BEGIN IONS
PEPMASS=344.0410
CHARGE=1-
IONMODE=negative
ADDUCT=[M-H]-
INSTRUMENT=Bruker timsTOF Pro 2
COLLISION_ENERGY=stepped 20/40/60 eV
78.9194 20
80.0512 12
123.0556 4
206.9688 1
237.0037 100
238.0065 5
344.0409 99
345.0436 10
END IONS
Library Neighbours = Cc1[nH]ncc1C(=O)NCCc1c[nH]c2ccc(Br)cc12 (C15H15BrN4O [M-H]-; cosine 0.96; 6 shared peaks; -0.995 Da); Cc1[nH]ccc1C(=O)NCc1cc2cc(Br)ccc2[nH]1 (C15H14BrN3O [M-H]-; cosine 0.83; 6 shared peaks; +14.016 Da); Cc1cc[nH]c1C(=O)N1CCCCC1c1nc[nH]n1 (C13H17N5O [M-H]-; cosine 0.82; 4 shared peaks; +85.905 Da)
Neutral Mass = 345.0477
Formula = C16H16BrN3O
Fragments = 237.0037 C10H10BrN2-; 123.0556 C6H7N2O-; 80.0512 C5H6N-; 78.9194 Br-
Diagnostic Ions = 78.9194 = bromide
Smiles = Cc1[nH]ccc1C(=O)NCCc1c[nH]c2ccc(Br)cc12
